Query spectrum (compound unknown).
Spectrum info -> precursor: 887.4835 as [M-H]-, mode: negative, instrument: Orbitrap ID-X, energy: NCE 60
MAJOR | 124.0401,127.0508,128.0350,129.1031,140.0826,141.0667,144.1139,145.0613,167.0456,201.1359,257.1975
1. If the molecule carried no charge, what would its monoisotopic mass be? 888.4916
2. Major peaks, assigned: 145.0613 C5H9N2O3-, 128.0350 C5H6NO3-, 127.0508 C5H7N2O2-
3. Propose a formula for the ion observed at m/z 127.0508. C5H7N2O2-
4. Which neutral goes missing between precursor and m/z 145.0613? C33H58N8O11
5. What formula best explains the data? C38H68N10O14
6. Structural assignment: O=C(O)CCC(NC(=O)C(NC(=O)C(CCCCN)NC(=O)C(CCCCN)NC(=O)C(CC(C)C)NC(C)=O)C(C)O)C(=O)NC(C(=O)NC(CCC(N)=O)C(=O)O)C(C)O
